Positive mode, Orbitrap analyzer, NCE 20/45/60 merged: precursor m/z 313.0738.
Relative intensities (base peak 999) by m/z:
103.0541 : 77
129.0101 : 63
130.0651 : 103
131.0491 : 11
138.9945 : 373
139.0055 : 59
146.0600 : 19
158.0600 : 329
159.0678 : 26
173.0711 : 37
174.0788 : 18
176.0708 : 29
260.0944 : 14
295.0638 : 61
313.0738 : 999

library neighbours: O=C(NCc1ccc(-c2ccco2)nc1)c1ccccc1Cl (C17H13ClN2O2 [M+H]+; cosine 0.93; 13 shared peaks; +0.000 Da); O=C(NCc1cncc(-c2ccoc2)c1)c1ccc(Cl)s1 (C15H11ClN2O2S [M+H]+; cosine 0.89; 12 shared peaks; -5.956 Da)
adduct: [M+H]+
formula: C17H13ClN2O2
fragments: 158.0600 C10H8NO+; 138.9945 C7H4ClO+; 130.0651 C9H8N+
groups: amide, benzene ring, pyridine, furan, aryl chloride
smiles: O=C(NCc1cncc(-c2ccco2)c1)c1cccc(Cl)c1
